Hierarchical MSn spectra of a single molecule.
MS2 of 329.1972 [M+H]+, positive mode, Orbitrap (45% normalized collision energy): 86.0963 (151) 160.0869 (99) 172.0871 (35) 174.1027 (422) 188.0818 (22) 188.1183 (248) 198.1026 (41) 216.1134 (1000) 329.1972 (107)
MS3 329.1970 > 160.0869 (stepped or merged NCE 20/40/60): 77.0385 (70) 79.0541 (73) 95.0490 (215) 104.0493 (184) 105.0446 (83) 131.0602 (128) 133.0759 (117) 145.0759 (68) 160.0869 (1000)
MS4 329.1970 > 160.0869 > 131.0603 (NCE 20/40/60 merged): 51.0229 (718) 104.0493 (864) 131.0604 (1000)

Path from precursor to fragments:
C18H25N4O2+ -(C9H15NO2)-> C9H10N3+ -(CH3N)-> C8H7N2+
1. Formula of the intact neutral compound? C18H24N4O2
2. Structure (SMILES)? Cc1cc(C)c(C#N)c(N2CCOC(C(=O)N3CCCCC3)C2)n1
